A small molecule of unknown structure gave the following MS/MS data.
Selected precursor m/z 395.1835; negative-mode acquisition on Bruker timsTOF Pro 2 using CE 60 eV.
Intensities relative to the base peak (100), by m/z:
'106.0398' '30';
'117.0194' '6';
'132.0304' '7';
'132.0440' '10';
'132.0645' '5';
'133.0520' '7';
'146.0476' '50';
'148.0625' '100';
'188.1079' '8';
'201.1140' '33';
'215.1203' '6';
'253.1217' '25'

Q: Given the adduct [M+HCOO]-, what is the neutral mass? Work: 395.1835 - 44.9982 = 350.1853 Da.
We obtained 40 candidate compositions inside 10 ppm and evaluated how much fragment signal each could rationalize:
C19H22N6O -0.6 ppm, 100%
C16H23FN6O2 -3.9 ppm, 100%
C17H27N4O2P -5.3 ppm, 100%
Result: C19H22N6O (-0.6 ppm, RDBE 12). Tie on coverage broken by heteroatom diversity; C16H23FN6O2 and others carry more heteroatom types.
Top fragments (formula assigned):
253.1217 C13H13N6-, loss of C7H10O3
215.1203 C13H15N2O-, loss of C7H8N4O2
188.1079 C12H14NO-, loss of C8H9N5O2
148.0625 C6H6N5-, loss of C14H17NO3
146.0476 C6H4N5-, loss of C14H19NO3
133.0520 C6H5N4-, loss of C14H18N2O3
132.0440 C8H6NO-, loss of C12H17N5O2
132.0304 C5H2N5-, loss of C15H21NO3
117.0194 C5HN4-, loss of C15H22N2O3
Putative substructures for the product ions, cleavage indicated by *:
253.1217 *Nc1cccc(CNc2ncnc3nn(C)cc23)c1
215.1203 *NCc1cccc(NC(=O)C2CCCC2)c1
188.1079 *c1cccc(NC(=O)C2CCCC2)c1
148.0625 *Nc1ncnc2nn(C)cc12
Answer: C19H22N6O, Cn1cc2c(NCc3cccc(NC(=O)C4CCCC4)c3)ncnc2n1
